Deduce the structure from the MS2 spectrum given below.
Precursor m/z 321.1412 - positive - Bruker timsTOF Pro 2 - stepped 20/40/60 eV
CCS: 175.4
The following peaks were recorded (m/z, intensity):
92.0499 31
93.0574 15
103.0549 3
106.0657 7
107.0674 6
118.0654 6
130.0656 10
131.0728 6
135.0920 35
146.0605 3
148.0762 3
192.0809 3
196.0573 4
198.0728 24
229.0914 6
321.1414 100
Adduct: [M+H]+
Neutral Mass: 320.1336
Precursor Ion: C17H19F2N2O2+
Fragments: 229.0914 C11H13F2NO2+, 198.0728 C10H10F2NO+, 135.0920 C8H11N2+, 131.0728 C9H9N+, 130.0656 C9H8N+, 118.0654 C8H8N+, 93.0574 C6H7N+, 92.0499 C6H6N+
Formula: C17H18F2N2O2
Rdbe: 9
Groups: tertiary amine; benzene ring; pyridine; morpholine
Smiles: FC(F)Oc1cccc(C2CN(Cc3ccccn3)CCO2)c1
